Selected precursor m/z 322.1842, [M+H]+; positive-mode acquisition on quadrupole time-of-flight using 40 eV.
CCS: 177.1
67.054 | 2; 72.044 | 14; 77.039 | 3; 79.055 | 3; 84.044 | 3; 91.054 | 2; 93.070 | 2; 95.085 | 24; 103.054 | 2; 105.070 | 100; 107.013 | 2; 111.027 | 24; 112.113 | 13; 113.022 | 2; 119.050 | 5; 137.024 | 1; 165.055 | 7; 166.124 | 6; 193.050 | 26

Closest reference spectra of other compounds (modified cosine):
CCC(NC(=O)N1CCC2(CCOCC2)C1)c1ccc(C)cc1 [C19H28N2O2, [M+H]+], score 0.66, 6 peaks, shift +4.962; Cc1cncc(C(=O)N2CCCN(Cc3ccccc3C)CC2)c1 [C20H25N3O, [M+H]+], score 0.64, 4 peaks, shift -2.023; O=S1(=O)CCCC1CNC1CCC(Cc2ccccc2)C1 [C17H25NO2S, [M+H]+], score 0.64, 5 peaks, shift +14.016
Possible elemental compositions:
C18H27NO2S (+2.1 ppm), C13H28ClN5S (+4.8 ppm), C15H25F2NO4 (+5.5 ppm), C18H24FNO3 (+9.0 ppm); 20 CHNOPSFCl formulas within 10 ppm
What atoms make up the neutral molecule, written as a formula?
C18H27NO2S
Top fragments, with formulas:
166.124 C10H16NO+, 119.050 C8H7O+, 112.113 C7H14N+, 105.070 C8H9+, 95.085 C7H11+, 79.055 C6H7+, 77.039 C6H5+, 72.044 C3H6NO+
Telltale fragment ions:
77.039 = phenyl
Can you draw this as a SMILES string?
C(NC(=O)CCS(C)=O)C1(c2ccccc2C)CCCCC1
